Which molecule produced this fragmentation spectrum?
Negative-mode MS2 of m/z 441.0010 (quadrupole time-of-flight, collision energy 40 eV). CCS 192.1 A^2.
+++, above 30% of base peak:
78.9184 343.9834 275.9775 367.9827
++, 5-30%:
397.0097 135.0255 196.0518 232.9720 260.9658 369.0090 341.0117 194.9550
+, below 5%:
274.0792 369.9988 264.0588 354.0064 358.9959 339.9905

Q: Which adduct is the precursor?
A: [M-H]-
Q: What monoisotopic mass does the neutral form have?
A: 442.0077
Q: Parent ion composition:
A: C19H11BrFN4O3-
Q: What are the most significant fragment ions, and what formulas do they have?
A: 397.0097 C18H11BrFN4O-, 367.9827 C17H8BrFN3O-, 78.9184 Br-
Q: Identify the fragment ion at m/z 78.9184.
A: Br-
Q: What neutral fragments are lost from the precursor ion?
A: CO2 (carbon dioxide) to 397.0097
Q: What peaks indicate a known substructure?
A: 78.9184 = bromide
Q: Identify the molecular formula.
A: C19H12BrFN4O3
Q: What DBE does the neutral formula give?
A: 15
Q: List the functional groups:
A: carboxylic acid, benzene ring, pyrimidine, aryl fluoride, aryl bromide
Q: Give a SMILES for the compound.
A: O=C(O)CCc1nc2ccc(Br)cc2c2nc(=O)c(-c3ccc(F)cc3)nn12
